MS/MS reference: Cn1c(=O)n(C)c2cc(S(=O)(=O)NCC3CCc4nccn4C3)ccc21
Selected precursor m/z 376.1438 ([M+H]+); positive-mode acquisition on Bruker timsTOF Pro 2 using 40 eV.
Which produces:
**INTERMEDIATE, 5 to 30%** 82.0527 [C4H6N2+] 95.0608 [C5H7N2+] 96.0685 [C5H8N2+]
**DOMINANT, over 30%** 121.0766 [C7H9N2+] 122.0843 [C7H10N2+] 161.0715 [C9H9N2O+] 177.0664 376.1446 [C17H22N5O3S+]
Ion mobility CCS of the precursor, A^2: 191.8
